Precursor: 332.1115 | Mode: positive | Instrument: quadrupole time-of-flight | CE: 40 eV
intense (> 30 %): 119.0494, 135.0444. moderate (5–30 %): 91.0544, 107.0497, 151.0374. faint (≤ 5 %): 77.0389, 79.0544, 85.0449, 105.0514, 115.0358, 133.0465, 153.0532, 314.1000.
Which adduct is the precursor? [M+H]+. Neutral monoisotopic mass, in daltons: 331.1031. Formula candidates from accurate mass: C15H16F3NO4 (+3.3 ppm), C13H21N3O3S2 (+5.4 ppm), C10H19F2N3O5S (+8.7 ppm); 62 CHNOPSFCl formulas within 10 ppm. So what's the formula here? C15H16F3NO4. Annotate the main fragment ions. 151.0374 C6H6F3O+, 135.0444 C8H7O2+, 119.0494 C8H7O+, 91.0544 C7H7+, 77.0389 C6H5+. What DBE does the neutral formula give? 7. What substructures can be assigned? carboxylic acid; amide; benzene ring; trifluoromethyl. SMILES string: O=C(O)c1cccc(CNC(=O)C2(C(F)(F)F)CCOCC2)c1.
